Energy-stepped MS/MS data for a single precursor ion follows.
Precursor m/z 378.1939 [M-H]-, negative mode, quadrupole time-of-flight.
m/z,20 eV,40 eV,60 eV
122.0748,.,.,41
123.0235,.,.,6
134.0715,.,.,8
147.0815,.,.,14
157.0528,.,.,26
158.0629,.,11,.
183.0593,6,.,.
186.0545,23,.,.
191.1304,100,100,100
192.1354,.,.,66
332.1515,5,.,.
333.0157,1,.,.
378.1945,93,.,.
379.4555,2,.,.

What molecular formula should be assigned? C21H25N5O2. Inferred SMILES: COc1ccc2[nH]cc(CC(=O)N3CCCC(c4n[nH]c(C5CC5)n4)C3)c2c1.
